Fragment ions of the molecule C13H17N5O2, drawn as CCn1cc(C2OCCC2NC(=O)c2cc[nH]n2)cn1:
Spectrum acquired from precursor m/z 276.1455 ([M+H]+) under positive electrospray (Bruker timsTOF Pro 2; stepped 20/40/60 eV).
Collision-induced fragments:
Abundant (over 30%):
95.0246 [C4H3N2O+] / 164.1187 [C9H14N3+] / 180.0774 [C8H10N3O2+]
Less abundant (5 to 30%):
81.0454 [C4H5N2+] / 109.0766 [C6H9N2+] / 119.0610 [C7H7N2+] / 135.0924 [C8H11N2+] / 137.0716 [C7H9N2O+] / 137.1068 [C8H13N2+] / 147.0920 [C9H11N2+] / 152.1187 [C8H14N3+] / 162.0667 [C8H8N3O+] / 165.1027 [C9H13N2O+] / 182.1292 [C9H16N3O+] / 246.1353 [C12H16N5O+] / 258.1355 [C13H16N5O+]
